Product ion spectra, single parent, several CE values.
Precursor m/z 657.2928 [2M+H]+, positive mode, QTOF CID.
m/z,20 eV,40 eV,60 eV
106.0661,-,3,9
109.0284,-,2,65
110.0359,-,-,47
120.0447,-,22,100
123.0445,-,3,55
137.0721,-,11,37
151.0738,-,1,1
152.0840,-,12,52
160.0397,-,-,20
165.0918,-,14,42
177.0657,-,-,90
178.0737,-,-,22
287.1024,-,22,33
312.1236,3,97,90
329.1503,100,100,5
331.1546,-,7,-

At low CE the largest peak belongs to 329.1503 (C18H21N2O4+); by high CE, 120.0447 (C7H6NO+) is largest.
FORMULA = C18H20N2O4
SMILES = CCCOc1ccc(OCC(=O)Nc2ccc(C(N)=O)cc2)cc1
NAME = 4-[2-(4-propoxyphenoxy)acetamido]benzamide
